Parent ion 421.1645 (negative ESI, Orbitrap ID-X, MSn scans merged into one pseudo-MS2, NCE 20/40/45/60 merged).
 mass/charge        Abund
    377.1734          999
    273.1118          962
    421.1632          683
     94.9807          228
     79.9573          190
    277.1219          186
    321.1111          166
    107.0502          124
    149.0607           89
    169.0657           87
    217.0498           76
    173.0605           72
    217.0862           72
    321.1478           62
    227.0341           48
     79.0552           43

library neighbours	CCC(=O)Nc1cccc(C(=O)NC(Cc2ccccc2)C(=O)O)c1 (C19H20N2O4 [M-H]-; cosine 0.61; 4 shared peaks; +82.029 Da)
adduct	[M-H]-
candidate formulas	C19H27N4O5P (-0.3 ppm), C17H30N2O8S (-1.2 ppm), C14H28F2N2O10 (+1.4 ppm), C25H26O6 (-2.8 ppm), C21H23ClN8 (-3.9 ppm); 87 CHNOPSFCl formulas within 5 ppm
formula	C25H26O6
fragments	377.1734 C24H25O4-, 321.1111 C20H17O4-, 277.1219 C19H17O2-, 273.1118 C16H17O4-, 217.0498 C12H9O4-, 173.0605 C11H9O2-, 169.0657 C12H9O-, 149.0607 C9H9O2-
smiles	CC1Oc2c(c(O)c3c(c2C(CC(=O)O)c2ccccc2)OC(C)(C)C=C3)C(=O)C1C
name	3-[(7S,8S)-5-hydroxy-2,2,7,8-tetramethyl-6-oxo-7,8-dihydropyrano[3,2-g]chromen-10-yl]-3-phenylpropanoic acid
reported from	Calophyllum polyanthum, Calophyllum membranaceum and 3 more
